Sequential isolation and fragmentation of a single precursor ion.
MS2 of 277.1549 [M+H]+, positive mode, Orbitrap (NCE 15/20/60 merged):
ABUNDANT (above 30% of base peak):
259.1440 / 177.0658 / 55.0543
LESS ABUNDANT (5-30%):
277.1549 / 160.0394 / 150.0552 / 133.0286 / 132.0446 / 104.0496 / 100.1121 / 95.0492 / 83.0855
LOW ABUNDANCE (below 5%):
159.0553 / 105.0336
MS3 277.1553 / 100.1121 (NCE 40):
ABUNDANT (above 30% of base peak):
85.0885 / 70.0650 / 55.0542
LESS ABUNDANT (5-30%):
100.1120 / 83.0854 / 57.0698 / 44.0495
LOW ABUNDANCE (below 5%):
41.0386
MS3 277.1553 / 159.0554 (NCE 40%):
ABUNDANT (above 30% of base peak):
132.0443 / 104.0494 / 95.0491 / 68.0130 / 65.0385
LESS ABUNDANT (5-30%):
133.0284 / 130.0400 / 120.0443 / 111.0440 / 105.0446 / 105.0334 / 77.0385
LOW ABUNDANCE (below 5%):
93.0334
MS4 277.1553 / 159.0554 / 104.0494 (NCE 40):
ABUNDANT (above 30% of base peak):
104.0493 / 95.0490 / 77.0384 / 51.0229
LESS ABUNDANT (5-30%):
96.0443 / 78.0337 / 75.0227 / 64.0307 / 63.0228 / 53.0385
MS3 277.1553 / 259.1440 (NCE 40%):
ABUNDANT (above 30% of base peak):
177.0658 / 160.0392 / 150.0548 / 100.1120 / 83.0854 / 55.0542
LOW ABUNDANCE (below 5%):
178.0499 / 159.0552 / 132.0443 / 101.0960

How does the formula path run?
C15H21N2O3+, minus C9H7NO3 gives C6H14N+
C15H21N2O3+, minus C6H14O2 gives C9H7N2O+, minus C2HNO gives C7H6N+
C15H21N2O3+, minus H2O gives C15H19N2O2+
Question: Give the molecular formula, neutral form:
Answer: C15H20N2O3
Question: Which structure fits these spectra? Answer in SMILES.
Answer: CC(C)(O)C(C)(C)NC(=O)Cc1noc2ccccc12
